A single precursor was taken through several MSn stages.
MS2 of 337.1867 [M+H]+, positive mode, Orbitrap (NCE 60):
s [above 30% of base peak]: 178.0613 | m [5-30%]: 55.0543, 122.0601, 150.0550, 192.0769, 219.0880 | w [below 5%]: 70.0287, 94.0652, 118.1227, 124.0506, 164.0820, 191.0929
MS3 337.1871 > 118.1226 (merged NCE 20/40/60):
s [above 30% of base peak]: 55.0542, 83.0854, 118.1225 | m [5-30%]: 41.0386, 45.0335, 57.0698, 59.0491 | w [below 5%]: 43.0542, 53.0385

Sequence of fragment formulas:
C16H25N4O4+ -(C10H9N3O3)-> C6H16NO+
Formula	C16H24N4O4
Smiles	CCC(C)C(CO)NC(=O)CCc1c(C)[nH]c2cc(=O)[nH]n2c1=O
